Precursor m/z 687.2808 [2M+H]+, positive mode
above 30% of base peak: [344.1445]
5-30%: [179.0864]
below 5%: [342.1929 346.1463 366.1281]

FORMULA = C15H22FN3O3S
PRECURSOR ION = C30H45F2N6O6S2+
RDBE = 6
GROUPS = sulfonamide, urea, benzene ring, piperidine, aryl fluoride
SMILES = CS(=O)(=O)N1CCCC(NC(=O)NCCc2cccc(F)c2)C1
INSTRUMENT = Bruker timsTOF Pro 2
COLLISION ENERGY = 20 eV
CCS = 244.8
